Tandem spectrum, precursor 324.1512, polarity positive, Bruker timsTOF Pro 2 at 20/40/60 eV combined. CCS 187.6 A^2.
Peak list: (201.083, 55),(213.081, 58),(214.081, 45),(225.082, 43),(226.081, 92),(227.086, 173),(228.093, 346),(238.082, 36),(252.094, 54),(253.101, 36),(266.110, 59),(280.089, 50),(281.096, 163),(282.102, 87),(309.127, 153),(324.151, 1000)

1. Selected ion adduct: [M+H]+
2. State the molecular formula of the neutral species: C19H18FN3O
3. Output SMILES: C1CN(C(=O)C#CC(C)C)Cc2cc(-c3ccc(F)cc3)nnc21
